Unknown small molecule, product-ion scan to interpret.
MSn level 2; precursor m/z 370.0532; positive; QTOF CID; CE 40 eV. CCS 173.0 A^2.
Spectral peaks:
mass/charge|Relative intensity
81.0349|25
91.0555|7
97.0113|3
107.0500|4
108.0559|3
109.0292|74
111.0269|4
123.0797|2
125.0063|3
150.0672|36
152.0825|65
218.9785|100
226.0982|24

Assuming [M+H]+, what neutral mass results? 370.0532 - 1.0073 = 369.0459 Da.
Formula: C14H15N3O5S2, +1.7 ppm, RDBE 9 (one of 153 candidates at 10 ppm).
Observed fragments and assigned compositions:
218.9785 C7H7O4S2+, loss of C7H9N3O
152.0825 C7H10N3O+, loss of C7H6O4S2
150.0672 C7H8N3O+, loss of C7H8O4S2
125.0063 C6H5OS+, loss of C8H11N3O4S
111.0269 C6H7S+, loss of C8H9N3O5S
108.0559 C5H6N3+, loss of C9H10O5S2
Substructure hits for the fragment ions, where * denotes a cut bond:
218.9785 *S(=O)(=O)c1ccccc1S(C)(=O)=O
152.0825 *N1CCn2c1nc(C)cc2=O
150.0672 *N1CCn2c1nc(C)cc2=O
Compound: CS(=O)(=O)c1ccccc1S(=O)(=O)N1CCn2c1nc(C)cc2=O; Formula: C14H15N3O5S2
